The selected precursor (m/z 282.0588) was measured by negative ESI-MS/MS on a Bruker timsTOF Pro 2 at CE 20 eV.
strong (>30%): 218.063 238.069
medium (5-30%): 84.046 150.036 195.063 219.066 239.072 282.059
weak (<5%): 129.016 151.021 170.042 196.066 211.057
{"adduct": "[M-H]-", "formula": "C13H11F2NO4", "fragments": "238.069 C12H10F2NO2-; 218.063 C12H9FNO2-; 84.046 C4H6NO-", "neutral_losses": "CO2 (carbon dioxide) to 238.069", "smiles": "O=C(O)C1(C(=O)NC2COc3cc(F)cc(F)c32)CC1"}
